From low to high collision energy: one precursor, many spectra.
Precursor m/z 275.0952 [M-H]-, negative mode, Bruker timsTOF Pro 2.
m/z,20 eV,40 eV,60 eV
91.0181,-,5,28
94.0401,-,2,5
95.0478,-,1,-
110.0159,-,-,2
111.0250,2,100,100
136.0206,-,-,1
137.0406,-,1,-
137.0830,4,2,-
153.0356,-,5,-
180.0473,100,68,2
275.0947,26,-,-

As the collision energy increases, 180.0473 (C9H7FNO2-) gives way to 111.0250 (C6H4FO-) as the dominant ion.
Fragments: 180.0473 C9H7FNO2-, 111.0250 C6H4FO-, 91.0181 C6H3O-
Formula: C13H13FN4O2
Smiles: CC1c2nncn2CCN1C(=O)c1cccc(F)c1O
